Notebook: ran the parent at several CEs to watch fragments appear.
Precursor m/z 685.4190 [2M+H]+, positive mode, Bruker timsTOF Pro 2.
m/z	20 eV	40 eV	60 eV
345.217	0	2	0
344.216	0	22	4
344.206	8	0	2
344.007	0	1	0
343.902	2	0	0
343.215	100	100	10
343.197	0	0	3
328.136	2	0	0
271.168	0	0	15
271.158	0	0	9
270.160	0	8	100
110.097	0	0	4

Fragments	270.160 C16H20N3O+
Formula	C19H26N4O2
Smiles	CN(C)C(=O)CN1CCC(CNC(=O)c2cccc(CC#N)c2)CC1
